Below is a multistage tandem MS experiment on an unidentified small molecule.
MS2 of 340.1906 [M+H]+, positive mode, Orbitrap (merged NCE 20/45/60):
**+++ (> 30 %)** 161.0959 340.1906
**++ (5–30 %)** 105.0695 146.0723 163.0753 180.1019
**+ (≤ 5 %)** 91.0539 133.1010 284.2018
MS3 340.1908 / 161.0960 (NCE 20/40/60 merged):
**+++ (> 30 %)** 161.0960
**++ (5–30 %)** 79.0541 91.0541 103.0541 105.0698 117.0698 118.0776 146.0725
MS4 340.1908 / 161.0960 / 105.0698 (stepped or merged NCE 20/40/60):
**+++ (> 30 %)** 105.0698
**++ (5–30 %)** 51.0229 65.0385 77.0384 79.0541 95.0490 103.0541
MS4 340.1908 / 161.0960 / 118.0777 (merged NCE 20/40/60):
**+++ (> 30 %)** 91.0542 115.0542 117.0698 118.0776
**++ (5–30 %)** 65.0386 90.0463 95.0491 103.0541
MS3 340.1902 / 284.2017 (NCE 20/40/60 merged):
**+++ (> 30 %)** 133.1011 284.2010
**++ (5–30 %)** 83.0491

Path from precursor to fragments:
C21H26NO3+, minus C10H13NO2 gives C11H13O+, minus C3H4O gives C8H9+
C21H26NO3+, minus C10H13NO2 gives C11H13O+, minus C2H3O gives C9H10+
C21H26NO3+, minus C2O2 gives C19H26NO+
{"formula": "C21H25NO3", "smiles": "CCCc1cc2c(cc1NC(=O)c1ccc(C(C)(C)C)cc1)OCO2"}
